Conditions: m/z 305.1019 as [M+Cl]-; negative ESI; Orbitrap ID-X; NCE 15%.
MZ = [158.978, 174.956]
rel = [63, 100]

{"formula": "C11H18N4O4", "rdbe": "5"}
